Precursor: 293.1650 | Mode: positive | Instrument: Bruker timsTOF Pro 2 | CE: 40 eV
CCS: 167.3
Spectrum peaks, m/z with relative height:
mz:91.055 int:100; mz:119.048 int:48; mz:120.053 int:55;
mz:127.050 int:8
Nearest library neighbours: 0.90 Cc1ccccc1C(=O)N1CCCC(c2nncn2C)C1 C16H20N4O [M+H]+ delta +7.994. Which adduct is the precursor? [M+H-H2O]+. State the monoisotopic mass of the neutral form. 310.1681. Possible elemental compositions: C19H22N2O2 (+0.5 ppm), C18H27ClO2 (-5.4 ppm), C13H24F2N2O4 (-6.9 ppm), C13H27ClN2O4 (+7.6 ppm), C11H23FN4O5 (+9.8 ppm); 27 CHNOPSFCl formulas within 10 ppm. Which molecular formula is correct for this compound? C19H22N2O2. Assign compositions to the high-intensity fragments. 119.048 C8H7O+, 91.055 C7H7+. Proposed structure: Cc1cccc(C(=O)NCC(C)NC(=O)c2cccc(C)c2)c1.
